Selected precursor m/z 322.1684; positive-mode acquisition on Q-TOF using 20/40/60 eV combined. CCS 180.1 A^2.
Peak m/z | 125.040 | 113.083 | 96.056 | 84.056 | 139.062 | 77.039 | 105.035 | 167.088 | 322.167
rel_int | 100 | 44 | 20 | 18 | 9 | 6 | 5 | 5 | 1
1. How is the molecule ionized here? [M+H]+
2. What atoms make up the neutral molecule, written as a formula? C15H20FN5O2
3. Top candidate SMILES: N(Cc1ccc(OC(C)C)c(F)c1)C(=O)NCc1ncnn1C
